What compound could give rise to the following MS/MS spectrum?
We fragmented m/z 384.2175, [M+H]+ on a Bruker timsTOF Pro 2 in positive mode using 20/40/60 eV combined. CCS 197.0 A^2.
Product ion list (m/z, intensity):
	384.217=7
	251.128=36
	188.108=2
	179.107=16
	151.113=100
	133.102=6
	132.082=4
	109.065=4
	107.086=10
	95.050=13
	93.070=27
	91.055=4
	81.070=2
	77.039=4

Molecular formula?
C23H29NO4
Molecule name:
1-oxo-1-(1,2,3,4-tetrahydroquinolin-1-yl)propan-2-yl 3-hydroxyadamantane-1-carboxylate
Suggested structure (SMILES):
c1ccc2c(c1)CCCN2C(=O)C(C)OC(=O)C12CC3CC(CC(O)(C3)C1)C2
